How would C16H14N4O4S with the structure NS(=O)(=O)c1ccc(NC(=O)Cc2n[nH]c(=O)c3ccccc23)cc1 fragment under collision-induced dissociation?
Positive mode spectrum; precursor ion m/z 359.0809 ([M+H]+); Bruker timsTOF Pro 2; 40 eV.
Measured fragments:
# intense (above 30% of base peak)
159.0558 [C9H7N2O+]
# moderate (5-30%)
103.0545 / 131.0529 / 187.0505 [C10H7N2O2+]
# faint (below 5%)
278.0918 [C16H12N3O2+] / 77.0382 [C6H5+] / 108.0445
Ion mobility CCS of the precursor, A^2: 185.0
